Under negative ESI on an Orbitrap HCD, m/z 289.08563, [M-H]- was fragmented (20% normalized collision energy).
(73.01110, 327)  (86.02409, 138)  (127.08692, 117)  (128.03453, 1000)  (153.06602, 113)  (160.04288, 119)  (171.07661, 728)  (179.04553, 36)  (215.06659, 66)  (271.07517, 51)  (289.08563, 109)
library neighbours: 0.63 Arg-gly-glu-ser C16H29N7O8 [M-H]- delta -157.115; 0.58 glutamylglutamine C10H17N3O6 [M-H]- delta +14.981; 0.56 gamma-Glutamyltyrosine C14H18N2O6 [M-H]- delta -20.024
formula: C11H18N2O5S
fragments: 171.07661 C7H11N2O3-, 128.03453 C5H6NO3-, 73.01110 C3H5S-
smiles: C(=O)(O)C(CSCC=C)NC(=O)CCC(N)C(=O)O
name: gamma-Glutamyl-S-allylcysteine
main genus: Allium
